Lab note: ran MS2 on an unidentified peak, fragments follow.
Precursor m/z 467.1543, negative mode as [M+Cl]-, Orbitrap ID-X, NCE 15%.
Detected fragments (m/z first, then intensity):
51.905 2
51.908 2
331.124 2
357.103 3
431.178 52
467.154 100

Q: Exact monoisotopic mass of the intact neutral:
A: 432.1861
Q: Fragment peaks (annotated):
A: 431.178 C23H25F2N2O4-
Q: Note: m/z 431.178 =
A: C23H25F2N2O4-
Q: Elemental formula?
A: C23H26F2N2O4
Q: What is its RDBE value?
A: 11
Q: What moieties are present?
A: ester; amide; benzene ring; aryl fluoride
Q: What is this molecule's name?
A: dapt
Q: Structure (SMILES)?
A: CC(NC(=O)Cc1cc(F)cc(F)c1)C(=O)NC(C(=O)OC(C)(C)C)c1ccccc1
